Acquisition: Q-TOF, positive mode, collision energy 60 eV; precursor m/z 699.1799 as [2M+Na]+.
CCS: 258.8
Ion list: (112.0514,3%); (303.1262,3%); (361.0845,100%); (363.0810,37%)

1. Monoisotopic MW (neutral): 338.0946
2. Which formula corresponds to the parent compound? C15H16ClFN4O2
3. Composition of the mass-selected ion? C30H32Cl2F2N8NaO4+
4. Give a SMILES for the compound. Cc1c(F)cc(Cl)c2c1CCCN2C(=O)Cn1ncn(C)c1=O
